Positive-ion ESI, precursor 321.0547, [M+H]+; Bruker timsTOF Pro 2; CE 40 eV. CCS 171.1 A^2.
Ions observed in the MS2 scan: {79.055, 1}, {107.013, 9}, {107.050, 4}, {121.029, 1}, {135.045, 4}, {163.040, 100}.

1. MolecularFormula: C14H12N2O5S
2. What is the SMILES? O=C(O)c1csc(CNC(=O)c2cccc3c2OCCO3)n1
